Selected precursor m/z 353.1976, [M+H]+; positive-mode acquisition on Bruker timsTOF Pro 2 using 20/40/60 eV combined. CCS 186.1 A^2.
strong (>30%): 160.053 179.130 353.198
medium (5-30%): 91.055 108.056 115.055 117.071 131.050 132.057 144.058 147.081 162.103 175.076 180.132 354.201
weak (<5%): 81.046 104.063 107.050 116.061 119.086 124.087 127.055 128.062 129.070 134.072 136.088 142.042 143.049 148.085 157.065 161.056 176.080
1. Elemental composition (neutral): C20H24N4O2
2. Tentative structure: COc1ccccc1C1CC1C(=O)NC1CCN(c2cccnn2)CC1
